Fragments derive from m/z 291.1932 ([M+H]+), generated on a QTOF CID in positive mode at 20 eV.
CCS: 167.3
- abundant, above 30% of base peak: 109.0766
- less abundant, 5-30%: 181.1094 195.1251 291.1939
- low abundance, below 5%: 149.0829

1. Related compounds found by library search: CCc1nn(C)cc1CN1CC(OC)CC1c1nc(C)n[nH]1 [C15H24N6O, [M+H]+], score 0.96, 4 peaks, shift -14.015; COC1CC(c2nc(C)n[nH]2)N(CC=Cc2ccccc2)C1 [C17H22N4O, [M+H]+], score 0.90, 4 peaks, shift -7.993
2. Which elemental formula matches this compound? C14H22N6O
3. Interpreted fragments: 195.1251 C9H15N4O+, 181.1094 C8H13N4O+, 149.0829 C7H9N4+, 109.0766 C6H9N2+
4. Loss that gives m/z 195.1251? C5H8N2
5. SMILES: COC1CC(c2nc(C)n[nH]2)N(Cc2cnn(C)c2C)C1
